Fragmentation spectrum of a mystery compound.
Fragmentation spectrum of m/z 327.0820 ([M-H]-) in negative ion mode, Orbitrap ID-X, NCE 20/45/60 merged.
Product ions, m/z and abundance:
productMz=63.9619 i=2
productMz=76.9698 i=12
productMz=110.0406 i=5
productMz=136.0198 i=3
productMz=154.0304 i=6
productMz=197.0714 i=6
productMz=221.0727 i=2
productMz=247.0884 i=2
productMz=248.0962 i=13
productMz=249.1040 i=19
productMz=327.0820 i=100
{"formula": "C14H17FN2O4S", "smiles": "CS(=O)(=O)Nc1cc(C(=O)N2CCOCC23CC3)ccc1F"}
